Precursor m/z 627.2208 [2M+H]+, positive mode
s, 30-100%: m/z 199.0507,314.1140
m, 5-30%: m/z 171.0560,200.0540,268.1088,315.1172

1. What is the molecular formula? C16H15N3O4
2. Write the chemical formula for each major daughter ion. 314.1140 C16H16N3O4+, 268.1088 C15H14N3O2+, 199.0507 C11H7N2O2+
3. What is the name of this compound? 1-[3-(pyrazin-2-yloxy)benzoyl]pyrrolidine-2-carboxylic acid
4. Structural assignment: C(=O)(c1cccc(Oc2cnccn2)c1)N1CCCC1C(=O)O
5. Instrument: Bruker timsTOF Pro 2
6. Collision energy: 20/40/60 eV combined
7. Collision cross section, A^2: 238.9
